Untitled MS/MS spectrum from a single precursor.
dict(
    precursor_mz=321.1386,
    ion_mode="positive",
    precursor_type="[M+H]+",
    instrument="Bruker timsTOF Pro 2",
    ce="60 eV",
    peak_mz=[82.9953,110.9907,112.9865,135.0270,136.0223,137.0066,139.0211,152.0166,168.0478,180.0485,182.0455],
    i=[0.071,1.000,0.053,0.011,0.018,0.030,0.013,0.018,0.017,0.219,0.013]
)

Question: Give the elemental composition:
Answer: C15H20N4O2S
Question: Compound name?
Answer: 1-[(5-ethyl-1,3,4-oxadiazol-2-yl)methyl]-4-(thiophene-3-carbonyl)-1,4-diazepane
Question: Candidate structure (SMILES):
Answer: CCc1nnc(CN2CCCN(C(=O)c3ccsc3)CC2)o1
